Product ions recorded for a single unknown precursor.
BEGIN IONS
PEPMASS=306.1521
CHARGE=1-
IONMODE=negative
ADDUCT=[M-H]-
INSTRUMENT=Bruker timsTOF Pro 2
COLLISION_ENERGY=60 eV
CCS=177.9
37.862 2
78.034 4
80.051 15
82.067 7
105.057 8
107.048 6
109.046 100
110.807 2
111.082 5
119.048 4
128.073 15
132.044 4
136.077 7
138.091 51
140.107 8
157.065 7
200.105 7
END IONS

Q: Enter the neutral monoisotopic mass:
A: 307.1584
Q: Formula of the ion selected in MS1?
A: C17H21FNO3-
Q: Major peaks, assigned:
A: 140.107 C8H14NO-; 138.091 C8H12NO-; 128.073 C6H10NO2-; 109.046 C7H6F-; 80.051 C5H6N-
Q: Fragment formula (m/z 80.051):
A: C5H6N-
Q: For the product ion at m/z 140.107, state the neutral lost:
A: C9H7FO2
Q: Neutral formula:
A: C17H22FNO3
Q: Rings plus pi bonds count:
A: 7
Q: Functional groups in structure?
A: carboxylic acid, amide, benzene ring, piperidine, aryl fluoride
Q: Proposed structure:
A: CC(CCc1ccccc1F)C(=O)N1CCC(C(=O)O)CC1
